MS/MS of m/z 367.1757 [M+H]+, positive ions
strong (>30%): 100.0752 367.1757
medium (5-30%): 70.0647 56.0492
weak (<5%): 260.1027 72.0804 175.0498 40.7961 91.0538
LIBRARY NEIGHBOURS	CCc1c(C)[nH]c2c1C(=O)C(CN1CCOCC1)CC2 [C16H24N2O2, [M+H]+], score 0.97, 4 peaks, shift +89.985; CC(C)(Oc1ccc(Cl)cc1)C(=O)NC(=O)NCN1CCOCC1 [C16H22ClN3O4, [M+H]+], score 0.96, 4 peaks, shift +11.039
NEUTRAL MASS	366.1692
CANDIDATE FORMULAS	C20H30O2S2 (-0.8 ppm), C20H22N4O3 (-2.1 ppm), C12H24ClFN8O2 (-2.9 ppm); 33 CHNOPSFCl formulas within 5 ppm
FORMULA	C20H22N4O3
PRECURSOR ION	C20H23N4O3+
FRAGMENTS	260.1027 C13H14N3O3+; 100.0752 C5H10NO+; 72.0804 C4H10N+; 70.0647 C4H8N+; 56.0492 C3H6N+
DIAGNOSTIC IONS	100.0752 = methylene-morpholinium
GROUPS	tertiary amine, urea, benzene ring, morpholine
SMILES	O=C(NCc1ccccc1)Nc1ccc2onc(CN3CCOCC3)c2c1
INSTRUMENT	Orbitrap ID-X
COLLISION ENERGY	stepped or merged NCE 20/30/60
